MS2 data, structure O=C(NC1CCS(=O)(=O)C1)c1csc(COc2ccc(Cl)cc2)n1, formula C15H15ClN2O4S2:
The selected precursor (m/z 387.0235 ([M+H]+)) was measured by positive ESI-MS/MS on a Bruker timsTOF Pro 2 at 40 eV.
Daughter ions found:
s, > 30 %: 124.9937
m, 5–30 %: 260.0279 259.0209 251.9882 242.0178 167.0281 124.0096 123.9855 119.0168 98.0062 96.9987
w, ≤ 5 %: 196.0668 141.0119 123.0016
CCS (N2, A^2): 195.1
